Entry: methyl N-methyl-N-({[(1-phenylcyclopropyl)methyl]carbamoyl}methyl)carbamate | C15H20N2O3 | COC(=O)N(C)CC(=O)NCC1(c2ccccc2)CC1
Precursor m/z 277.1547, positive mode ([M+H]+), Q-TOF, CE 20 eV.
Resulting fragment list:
91.054, 4; 102.056, 100; 115.051, 5; 130.051, 30; 131.086, 48
